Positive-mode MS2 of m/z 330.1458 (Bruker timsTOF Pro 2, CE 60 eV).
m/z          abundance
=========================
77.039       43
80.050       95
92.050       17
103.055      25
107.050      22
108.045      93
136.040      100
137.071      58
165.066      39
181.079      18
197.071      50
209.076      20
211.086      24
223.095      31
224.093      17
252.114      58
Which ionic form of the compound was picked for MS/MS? [M+H]+. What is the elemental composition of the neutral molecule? C17H19N3O4. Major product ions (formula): 252.114 C15H14N3O+; 165.066 C8H9N2O2+; 137.071 C7H9N2O+; 136.040 C7H6NO2+; 108.045 C6H6NO+; 103.055 C8H7+; 92.050 C6H6N+; 77.039 C6H5+. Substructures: carboxylic acid; amide; benzene ring. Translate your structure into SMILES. Cc1nn(C)c(=O)c(C(=O)Nc2ccc(CCC(=O)O)cc2)c1C.
